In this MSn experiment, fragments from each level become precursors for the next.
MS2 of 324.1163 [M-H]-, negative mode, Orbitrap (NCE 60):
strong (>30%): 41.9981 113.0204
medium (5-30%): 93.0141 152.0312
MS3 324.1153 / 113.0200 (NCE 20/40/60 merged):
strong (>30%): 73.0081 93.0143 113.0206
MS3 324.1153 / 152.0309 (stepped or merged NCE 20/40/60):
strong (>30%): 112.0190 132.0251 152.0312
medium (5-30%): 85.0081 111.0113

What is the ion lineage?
C15H16F2N3O3-, minus C9H13N3O3 gives C6H3F2-
C15H16F2N3O3-, minus C7H12N2O3 gives C8H4F2N-
{"formula": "C15H17F2N3O3", "smiles": "C1(NC(=O)CNC(=O)c2ccc(F)c(F)c2)CCCCNC1=O"}
